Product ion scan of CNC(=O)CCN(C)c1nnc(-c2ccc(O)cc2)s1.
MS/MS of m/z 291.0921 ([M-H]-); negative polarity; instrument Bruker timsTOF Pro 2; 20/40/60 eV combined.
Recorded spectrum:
118.029 100
291.093 15
206.039 14
90.035 5
150.002 3
